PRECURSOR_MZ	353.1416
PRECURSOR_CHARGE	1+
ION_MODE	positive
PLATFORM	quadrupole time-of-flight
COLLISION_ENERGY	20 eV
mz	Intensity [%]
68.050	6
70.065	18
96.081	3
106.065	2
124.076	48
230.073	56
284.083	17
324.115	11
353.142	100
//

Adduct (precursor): [M+H]+
Identify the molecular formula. C19H17FN4O2
Does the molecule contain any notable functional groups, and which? secondary amine; benzene ring; pyridine; pyrrolidine; aryl fluoride
Which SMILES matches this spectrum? Fc1ccc(Oc2ccc(-c3noc(C4CC45CCNC5)n3)cn2)cc1
